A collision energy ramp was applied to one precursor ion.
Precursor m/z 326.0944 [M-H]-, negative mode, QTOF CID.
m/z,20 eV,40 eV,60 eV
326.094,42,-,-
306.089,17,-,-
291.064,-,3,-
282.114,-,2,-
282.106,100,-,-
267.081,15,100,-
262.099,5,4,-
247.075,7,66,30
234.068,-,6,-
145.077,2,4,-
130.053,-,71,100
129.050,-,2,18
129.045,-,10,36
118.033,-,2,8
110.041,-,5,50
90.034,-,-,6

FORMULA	C17H14FN3O3
SMILES	Cc1nc2cc(C(=O)Nc3cc(C(=O)O)ccc3F)ccc2n1C
